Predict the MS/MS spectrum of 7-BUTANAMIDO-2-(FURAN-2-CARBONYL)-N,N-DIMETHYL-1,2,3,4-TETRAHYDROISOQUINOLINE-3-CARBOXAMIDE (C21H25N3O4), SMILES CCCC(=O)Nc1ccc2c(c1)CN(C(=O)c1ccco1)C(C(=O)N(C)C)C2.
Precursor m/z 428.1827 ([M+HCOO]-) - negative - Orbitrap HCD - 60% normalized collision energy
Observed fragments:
INTENSE [> 30 %]	44.9977; 188.1071
MODERATE [5–30 %]	41.9980; 110.0240; 201.1025; 215.1181; 118.0656; 199.0503
FAINT [≤ 5 %]	382.1767; 171.0554; 309.1234
